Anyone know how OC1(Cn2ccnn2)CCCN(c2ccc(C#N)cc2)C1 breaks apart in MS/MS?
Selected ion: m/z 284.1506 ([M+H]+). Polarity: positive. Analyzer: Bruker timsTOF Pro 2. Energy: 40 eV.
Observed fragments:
145.0766(100) [C9H9N2+]
197.1078(72) [C13H13N2+]
131.0609(62) [C8H7N2+]
169.0763(44) [C11H9N2+]
129.0450(31) [C8H5N2+]
182.0841(26) [C12H10N2+]
155.0609(19) [C10H7N2+]
181.0771(18) [C12H9N2+]
157.0763(13) [C10H9N2+]
70.0405(13) [C2H4N3+]
143.0602(12) [C9H7N2+]
102.0343(11) [C7H4N+]
168.0692(8) [C11H8N2+]
195.0925(6) [C13H11N2+]
77.0392(6) [C6H5+]
79.0554(5) [C6H7+]
215.1197(5) [C13H15N2O+]
119.0612(5) [C7H7N2+]
184.0995(4) [C12H12N2+]
185.1065(4) [C12H13N2+]
CCS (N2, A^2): 175.9
